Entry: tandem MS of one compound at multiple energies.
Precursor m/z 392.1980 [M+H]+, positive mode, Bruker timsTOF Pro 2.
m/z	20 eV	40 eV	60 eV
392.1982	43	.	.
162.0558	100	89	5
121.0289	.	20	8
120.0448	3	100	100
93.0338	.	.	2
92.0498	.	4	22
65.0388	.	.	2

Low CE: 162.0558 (C9H8NO2+) most intense. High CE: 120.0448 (C7H6NO+) most intense.
{"fragments": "162.0558 C9H8NO2+; 120.0448 C7H6NO+; 92.0498 C6H6N+", "formula": "C23H25N3O3", "smiles": "COc1ccc2[nH]cc(C3CCN(C(=O)c4ccc(NC(C)=O)cc4)CC3)c2c1", "name": "N-{4-[4-(5-methoxy-1H-indol-3-yl)piperidine-1-carbonyl]phenyl}acetamide"}
